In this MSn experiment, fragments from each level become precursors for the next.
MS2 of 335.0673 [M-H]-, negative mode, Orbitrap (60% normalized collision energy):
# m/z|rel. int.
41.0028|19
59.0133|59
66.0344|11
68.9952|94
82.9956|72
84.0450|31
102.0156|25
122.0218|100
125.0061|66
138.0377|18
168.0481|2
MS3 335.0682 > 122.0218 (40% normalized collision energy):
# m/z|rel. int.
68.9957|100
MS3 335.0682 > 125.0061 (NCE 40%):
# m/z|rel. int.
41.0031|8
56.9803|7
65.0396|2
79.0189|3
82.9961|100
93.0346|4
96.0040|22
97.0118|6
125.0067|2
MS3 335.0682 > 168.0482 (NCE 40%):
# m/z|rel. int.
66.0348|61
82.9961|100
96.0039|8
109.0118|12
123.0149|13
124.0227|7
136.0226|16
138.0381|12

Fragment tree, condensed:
C13H14F3N2O3S- -(C9H11NO3S)-> C4H3F3N-
{"formula": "C13H15F3N2O3S", "smiles": "FC(F)(F)CNC(=O)CC(=O)N1CCOC(c2cccs2)C1", "name": "3-oxo-3-[2-(thiophen-2-yl)morpholin-4-yl]-N-(2,2,2-trifluoroethyl)propanamide"}
